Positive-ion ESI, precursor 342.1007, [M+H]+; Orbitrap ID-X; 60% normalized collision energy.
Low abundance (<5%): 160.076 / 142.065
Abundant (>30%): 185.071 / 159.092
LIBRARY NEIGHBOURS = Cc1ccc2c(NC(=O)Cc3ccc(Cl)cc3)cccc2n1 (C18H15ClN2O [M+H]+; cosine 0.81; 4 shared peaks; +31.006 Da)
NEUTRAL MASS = 341.0931
CANDIDATE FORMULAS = C18H16ClN3O2 (+0.9 ppm), C10H17ClF5N3O2 (+1.4 ppm), C14H17FN3O4P (-1.9 ppm), C9H17F5N3O3P (+1.9 ppm); 38 CHNOPSFCl formulas within 5 ppm
FORMULA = C18H16ClN3O2
FRAGMENTS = 185.071 C11H9N2O+; 159.092 C10H11N2+
SMILES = COc1ccc(Cl)cc1NC(=O)Nc1cc(C)nc2ccccc12
